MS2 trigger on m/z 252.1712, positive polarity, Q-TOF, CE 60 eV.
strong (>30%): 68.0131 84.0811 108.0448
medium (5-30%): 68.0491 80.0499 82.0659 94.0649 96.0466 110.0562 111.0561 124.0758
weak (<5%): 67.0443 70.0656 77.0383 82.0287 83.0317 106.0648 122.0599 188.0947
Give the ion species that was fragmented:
[M+H]+
So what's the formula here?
C13H21N3O2
Give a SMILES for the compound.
C1C(CN)CCN1C(=O)c1cc(C(C)CC)no1
Any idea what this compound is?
1-{1-[3-(butan-2-yl)-1,2-oxazole-5-carbonyl]pyrrolidin-3-yl}methanamine
